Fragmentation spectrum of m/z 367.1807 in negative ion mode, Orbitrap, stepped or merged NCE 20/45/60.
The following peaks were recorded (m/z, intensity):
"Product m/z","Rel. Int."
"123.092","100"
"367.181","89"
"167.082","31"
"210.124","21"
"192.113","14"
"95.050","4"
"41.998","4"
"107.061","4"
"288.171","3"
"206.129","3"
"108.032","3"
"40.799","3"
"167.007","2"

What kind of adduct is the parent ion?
[M-H]-
Q: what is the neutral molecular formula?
C17H28N4O3S
Structure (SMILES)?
CN=S1(=O)CCC2(CC1)CN(C(=O)c1nc[nH]c1C(C)(C)C)CCO2
